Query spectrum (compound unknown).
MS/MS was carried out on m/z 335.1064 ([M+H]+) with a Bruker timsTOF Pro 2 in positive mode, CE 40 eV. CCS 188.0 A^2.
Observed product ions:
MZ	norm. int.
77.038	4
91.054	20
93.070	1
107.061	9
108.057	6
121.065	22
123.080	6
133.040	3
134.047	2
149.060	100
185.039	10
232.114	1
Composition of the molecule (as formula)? C16H18N2O4S
List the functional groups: amide; methoxy; aniline nitrogen; sulfonamide; benzene ring
Propose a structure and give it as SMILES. COc1cc(C(=O)Nc2ccc(NS(C)(=O)=O)cc2)ccc1C
